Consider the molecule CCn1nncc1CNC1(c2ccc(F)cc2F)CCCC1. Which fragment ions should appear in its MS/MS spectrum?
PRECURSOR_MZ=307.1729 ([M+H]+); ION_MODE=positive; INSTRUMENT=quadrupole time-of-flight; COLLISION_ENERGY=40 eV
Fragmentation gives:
```
1) {70.0409, 163}
2) {98.0720, 545}
3) {99.0672, 37}
4) {127.0363, 999}
5) {127.0988, 385}
6) {181.0833, 342}
```
CCS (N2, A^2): 168.5
